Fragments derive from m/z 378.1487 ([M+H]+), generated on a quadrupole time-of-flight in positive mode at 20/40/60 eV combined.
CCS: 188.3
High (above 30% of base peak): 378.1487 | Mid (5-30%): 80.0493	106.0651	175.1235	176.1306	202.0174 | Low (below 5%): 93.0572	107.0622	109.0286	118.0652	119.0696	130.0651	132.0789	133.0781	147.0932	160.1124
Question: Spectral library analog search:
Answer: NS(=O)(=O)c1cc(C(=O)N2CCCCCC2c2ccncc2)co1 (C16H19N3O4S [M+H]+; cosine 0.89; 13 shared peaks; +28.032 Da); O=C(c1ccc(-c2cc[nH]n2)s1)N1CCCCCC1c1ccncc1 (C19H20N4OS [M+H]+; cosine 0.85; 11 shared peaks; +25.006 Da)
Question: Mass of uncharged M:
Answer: 377.1409
Question: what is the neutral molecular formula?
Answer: C18H23N3O4S
Question: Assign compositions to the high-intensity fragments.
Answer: 202.0174 C7H8NO4S+; 176.1306 C11H16N2+; 175.1235 C11H15N2+; 106.0651 C7H8N+; 80.0493 C5H6N+
Question: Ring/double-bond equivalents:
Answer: 9
Question: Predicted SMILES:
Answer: CNS(=O)(=O)c1cc(C(=O)N2CCCCCC2c2ccncc2)c(C)o1
Question: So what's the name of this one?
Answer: N,5-dimethyl-4-[2-(pyridin-4-yl)azepane-1-carbonyl]furan-2-sulfonamide
